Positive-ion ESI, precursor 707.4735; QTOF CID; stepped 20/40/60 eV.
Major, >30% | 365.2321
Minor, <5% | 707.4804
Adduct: [2M+Na]+
Formula: C20H30N4O
Rdbe: 8
